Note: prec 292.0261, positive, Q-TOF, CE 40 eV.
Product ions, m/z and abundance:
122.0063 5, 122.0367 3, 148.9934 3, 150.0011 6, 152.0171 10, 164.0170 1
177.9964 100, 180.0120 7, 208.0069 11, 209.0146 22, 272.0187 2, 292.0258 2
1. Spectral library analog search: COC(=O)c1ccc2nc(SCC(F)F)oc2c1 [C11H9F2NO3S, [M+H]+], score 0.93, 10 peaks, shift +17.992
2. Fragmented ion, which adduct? [M+H]+
3. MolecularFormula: C11H8F3NO3S
4. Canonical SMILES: COC(=O)c1ccc2nc(SCC(F)(F)F)oc2c1
